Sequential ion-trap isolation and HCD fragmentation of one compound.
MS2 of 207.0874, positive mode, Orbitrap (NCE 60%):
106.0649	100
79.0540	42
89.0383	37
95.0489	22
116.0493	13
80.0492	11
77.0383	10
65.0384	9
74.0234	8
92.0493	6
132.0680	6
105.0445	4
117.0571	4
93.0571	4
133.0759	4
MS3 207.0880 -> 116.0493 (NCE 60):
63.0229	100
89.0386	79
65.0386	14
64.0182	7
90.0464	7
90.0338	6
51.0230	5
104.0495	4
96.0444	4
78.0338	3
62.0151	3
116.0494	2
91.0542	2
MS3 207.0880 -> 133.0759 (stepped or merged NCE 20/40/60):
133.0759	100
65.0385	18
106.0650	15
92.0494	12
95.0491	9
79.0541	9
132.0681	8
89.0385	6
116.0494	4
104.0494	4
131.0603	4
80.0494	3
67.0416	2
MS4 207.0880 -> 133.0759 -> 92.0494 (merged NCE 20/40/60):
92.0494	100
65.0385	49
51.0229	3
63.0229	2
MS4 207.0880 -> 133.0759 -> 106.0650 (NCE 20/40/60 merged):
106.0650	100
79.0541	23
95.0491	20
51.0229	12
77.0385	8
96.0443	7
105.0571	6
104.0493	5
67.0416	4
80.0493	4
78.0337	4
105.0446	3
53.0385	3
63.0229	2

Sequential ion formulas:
C9H11N4O2+ -(CH5N3O2)-> C8H6N+
What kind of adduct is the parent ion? [M+H]+. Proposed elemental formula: C9H10N4O2. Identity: 4-Azido-L-phenylalanine. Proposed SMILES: [N-]=[N+]=Nc1ccc(CC(N)C(=O)O)cc1.
